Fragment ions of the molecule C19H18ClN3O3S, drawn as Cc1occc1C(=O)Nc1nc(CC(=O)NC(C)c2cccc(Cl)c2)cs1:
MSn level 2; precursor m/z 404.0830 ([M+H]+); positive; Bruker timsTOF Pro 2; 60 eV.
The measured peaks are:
{"mz_array": [109.0289, 103.0550, 139.0316, 77.0390], "intensity_array": [1.00, 0.29, 0.16, 0.05], "ion": ["C6H5O2+", "C8H7+", "C8H8Cl+", "C6H5+"]}
Collision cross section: 199.9
